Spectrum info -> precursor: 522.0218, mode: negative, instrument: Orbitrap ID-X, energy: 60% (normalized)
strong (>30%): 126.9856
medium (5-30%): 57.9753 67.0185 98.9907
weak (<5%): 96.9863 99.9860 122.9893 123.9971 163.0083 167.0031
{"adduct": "[M-H]-", "formula": "C19H17N5O7S3", "precursor_ion": "C19H16N5O7S3-", "fragments": "126.9856 C5H3O2S-; 98.9907 C4H3OS-; 67.0185 C4H3O-", "class": "Lactams / Beta lactams", "name": "Ceftiofur", "smiles": "CON=C(C(=O)NC1C(=O)N2C(C(=O)O)=C(CSC(=O)c3ccco3)CSC12)c1csc(N)n1"}
